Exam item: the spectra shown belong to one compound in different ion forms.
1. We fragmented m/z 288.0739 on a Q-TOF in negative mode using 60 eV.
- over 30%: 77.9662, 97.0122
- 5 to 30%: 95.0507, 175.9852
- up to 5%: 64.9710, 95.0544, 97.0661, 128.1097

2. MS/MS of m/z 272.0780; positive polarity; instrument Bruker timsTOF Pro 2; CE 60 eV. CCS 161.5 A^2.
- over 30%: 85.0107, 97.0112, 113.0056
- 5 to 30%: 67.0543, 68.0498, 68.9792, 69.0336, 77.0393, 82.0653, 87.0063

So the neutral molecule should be 289.0812 from 288.0739 as [M-H]-, 289.0813 from 272.0780 as [M+H-H2O]+.
FORMULA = C12H19NO3S2
FRAGMENTS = from the [M+H-H2O]+ precursor, 97.0112 C5H5S+; 85.0107 C4H5S+; 82.0653 C5H8N+; 69.0336 C4H5O+; 68.0498 C4H6N+
SMILES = C1CCC(O)C(CNS(=O)(=O)c2ccc(C)s2)C1
